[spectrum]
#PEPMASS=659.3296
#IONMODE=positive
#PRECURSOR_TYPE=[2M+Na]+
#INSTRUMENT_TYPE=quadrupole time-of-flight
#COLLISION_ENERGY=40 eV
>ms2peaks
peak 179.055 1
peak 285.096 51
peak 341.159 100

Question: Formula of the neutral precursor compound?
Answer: C16H22N4O3
Question: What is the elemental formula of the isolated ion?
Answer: C32H44N8NaO6+
Question: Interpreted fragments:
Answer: 341.159 C16H22N4NaO3+; 285.096 C12H14N4NaO3+
Question: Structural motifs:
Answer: amide; benzene ring
Question: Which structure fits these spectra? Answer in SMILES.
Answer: C(C)(C)(C)Oc1ccccc1CNC(=O)Cn1ncn(C)c1=O
